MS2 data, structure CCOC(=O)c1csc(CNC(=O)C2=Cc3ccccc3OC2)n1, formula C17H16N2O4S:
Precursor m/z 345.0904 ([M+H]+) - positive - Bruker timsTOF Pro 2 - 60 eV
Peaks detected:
abundant, above 30% of base peak: 115.0547 [C9H7+],131.0498 [C9H7O+]
less abundant, 5-30%: 103.0549 [C8H7+],159.0453 [C10H7O2+],77.0389 [C6H5+],89.0390 [C7H5+]
low abundance, below 5%: 105.0340 [C7H5O+]
Collision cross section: 184.6
